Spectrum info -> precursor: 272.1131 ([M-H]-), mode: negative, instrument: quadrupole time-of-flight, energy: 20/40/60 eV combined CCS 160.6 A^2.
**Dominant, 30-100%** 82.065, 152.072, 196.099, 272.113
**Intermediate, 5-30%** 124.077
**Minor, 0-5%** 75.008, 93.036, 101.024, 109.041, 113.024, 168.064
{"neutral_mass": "273.1212", "formula": "C12H19NO6", "smiles": "COCC1(C(=O)O)CCCN1C(=O)C1COCCO1"}
